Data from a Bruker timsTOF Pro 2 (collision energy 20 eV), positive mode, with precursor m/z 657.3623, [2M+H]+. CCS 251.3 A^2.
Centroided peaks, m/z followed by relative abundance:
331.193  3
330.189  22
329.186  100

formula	C19H24N2O3
rdbe	9
